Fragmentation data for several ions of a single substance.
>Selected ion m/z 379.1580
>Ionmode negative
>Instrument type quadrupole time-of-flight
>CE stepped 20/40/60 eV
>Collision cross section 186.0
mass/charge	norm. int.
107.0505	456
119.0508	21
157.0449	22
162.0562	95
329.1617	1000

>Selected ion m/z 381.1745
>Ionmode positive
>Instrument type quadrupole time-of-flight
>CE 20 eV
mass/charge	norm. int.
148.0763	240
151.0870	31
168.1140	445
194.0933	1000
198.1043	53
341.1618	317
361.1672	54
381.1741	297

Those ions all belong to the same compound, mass 380.1653 from 379.1580 as [M-H]-, 380.1672 from 381.1745 as [M+H]+.
formula	C18H22F2N4O3
fragments	from the [M+H]+ precursor, 361.1672 C18H22FN4O3+; 341.1618 C18H21N4O3+; 151.0870 C8H11N2O+
name	N-{2-[2-(difluoromethoxy)phenyl]ethyl}-4-(3-methyl-1,2,4-oxadiazol-5-yl)piperidine-1-carboxamide
smiles	Cc1noc(C2CCN(C(=O)NCCc3ccccc3OC(F)F)CC2)n1
